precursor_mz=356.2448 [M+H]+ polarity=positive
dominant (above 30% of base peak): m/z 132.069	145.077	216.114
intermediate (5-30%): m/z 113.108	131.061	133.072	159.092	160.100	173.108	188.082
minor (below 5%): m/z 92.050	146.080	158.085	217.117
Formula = C20H29N5O
Precursor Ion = C20H30N5O+
Fragments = 216.114 C12H14N3O+, 173.108 C11H13N2+, 160.100 C10H12N2+, 145.077 C9H9N2+, 132.069 C8H8N2+
Smiles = CCn1c(CCNC(=O)N2CCC(N3CCCC3)C2)nc2ccccc21
Instrument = Bruker timsTOF Pro 2
Collision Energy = 60 eV
Ccs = 193.2
